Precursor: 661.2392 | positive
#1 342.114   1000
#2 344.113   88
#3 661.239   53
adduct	[2M+Na]+
formula	C17H21NO3S
fragments	342.114 C17H21NNaO3S+
rdbe	8
instrument	Bruker timsTOF Pro 2
collision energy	20 eV
ccs	261.8
